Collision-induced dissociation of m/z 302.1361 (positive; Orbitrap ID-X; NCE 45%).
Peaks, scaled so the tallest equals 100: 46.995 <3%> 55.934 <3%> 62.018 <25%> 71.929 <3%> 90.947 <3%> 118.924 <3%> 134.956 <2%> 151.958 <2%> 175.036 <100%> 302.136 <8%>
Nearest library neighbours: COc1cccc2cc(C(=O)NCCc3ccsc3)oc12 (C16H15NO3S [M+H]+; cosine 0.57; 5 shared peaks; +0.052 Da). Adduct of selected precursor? [M+H]+. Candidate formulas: C15H18F3NO2 (-0.5 ppm), C8H18F3N7S (-2.7 ppm), C10H16FN7O3 (-3.5 ppm); 18 CHNOPSFCl formulas within 5 ppm. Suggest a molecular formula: C15H18F3NO2. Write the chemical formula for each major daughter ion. 175.036 C8H6F3O+.
